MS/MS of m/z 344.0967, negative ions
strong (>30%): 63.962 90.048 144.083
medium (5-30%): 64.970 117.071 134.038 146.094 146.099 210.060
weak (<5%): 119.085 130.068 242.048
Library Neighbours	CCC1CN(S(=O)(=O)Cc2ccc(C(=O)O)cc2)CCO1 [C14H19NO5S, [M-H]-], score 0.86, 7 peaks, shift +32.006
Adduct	[M-H]-
Formula	C18H19NO4S
Fragments	210.060 C10H12NO2S-, 144.083 C10H10N-, 90.048 C7H6-, 64.970 HO2S-, 63.962 O2S-
Smiles	Cc1ccc2c(c1)CN(S(=O)(=O)Cc1ccc(C(=O)O)cc1)CC2
Instrument	Bruker timsTOF Pro 2
Collision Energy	60 eV
Ccs	177.4
